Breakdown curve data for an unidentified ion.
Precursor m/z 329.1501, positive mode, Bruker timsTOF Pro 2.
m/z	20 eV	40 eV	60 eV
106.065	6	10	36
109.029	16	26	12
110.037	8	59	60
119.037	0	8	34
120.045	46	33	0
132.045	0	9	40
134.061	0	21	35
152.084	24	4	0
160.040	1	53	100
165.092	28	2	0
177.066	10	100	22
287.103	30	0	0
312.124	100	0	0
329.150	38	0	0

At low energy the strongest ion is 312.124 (C18H18NO4+), but at high energy 160.040 (C9H6NO2+) outgrows it.
Question: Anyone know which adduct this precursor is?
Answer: [M+H]+
Question: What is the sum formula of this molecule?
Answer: C18H20N2O4
Question: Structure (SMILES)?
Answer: CCCOc1ccc(OCC(=O)Nc2ccc(C(N)=O)cc2)cc1
